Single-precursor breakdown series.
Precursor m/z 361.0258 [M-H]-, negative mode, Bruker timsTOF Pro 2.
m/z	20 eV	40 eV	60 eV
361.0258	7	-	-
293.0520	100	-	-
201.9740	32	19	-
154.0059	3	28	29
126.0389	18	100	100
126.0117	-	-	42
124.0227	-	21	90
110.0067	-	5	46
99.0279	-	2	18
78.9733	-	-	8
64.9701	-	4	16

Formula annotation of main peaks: 201.9740 C7H5ClNO2S-, 124.0227 C6H6NS-, 110.0067 C5H4NS-, 64.9701 HO2S-. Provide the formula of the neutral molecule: C14H16ClFN2O2S2. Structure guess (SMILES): CCc1cnc(CCNS(=O)(=O)Cc2cc(Cl)ccc2F)s1.
